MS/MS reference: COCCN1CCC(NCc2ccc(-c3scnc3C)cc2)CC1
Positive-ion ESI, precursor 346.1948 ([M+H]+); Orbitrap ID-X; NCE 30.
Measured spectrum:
59.0491 (24), 84.0807 (29), 88.0756 (54), 110.0964 (47), 114.0913 (21), 142.1226 (999), 188.0529 (883), 346.1946 (71)
